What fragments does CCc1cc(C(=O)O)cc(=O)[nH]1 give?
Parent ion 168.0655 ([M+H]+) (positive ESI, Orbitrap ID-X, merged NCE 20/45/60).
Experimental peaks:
    67.054/5
    77.038/12
    79.054/19
    94.065/6
    95.049/17
    104.049/16
    122.060/4
    168.065/100
